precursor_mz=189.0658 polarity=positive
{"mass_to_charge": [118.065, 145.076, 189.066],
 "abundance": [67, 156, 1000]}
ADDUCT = [M+H]+
CANDIDATE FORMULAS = C10H8N2O2 (-0.3 ppm), C7H12ClF3 (+3.0 ppm), C5H9ClN6 (+4.3 ppm)
FORMULA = C10H8N2O2
FRAGMENTS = 145.076 C9H9N2+
GROUPS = carboxylic acid; benzene ring; pyrazole
SMILES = O=C(O)c1ccc(-n2cccn2)cc1
NAME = 4-(1H-Pyrazol-1-yl)benzoic acid
INSTRUMENT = Orbitrap ID-X
COLLISION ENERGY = 20% (normalized)
